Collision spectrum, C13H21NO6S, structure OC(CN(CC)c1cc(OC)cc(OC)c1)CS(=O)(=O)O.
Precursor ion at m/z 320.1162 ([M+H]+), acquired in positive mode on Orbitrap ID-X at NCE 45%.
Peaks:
153.079:12 166.087:100 178.087:10 181.110:33 192.102:31 194.118:10 220.134:11 292.086:10
